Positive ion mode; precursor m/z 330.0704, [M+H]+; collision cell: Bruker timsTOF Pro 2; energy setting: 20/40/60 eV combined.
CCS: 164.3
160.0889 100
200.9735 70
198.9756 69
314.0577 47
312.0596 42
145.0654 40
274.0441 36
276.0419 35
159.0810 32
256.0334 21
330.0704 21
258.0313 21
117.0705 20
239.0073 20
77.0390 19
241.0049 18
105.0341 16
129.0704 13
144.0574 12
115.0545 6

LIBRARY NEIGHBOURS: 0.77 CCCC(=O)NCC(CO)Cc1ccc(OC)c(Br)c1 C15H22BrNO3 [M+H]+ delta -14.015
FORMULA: C14H20BrNO3
PRECURSOR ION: C14H21BrNO3+
FRAGMENTS: 312.0596 C14H19BrNO2+; 274.0441 C11H17BrNO2+; 198.9756 C8H8BrO+; 160.0889 C11H12O+; 145.0654 C10H9O+
NEUTRAL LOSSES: H2O (water) to 312.0596
SMILES: O=C(CC)NCC(CO)Cc1ccc(OC)c(Br)c1
NAME: N-{2-[(3-bromo-4-methoxyphenyl)methyl]-3-hydroxypropyl}propanamide
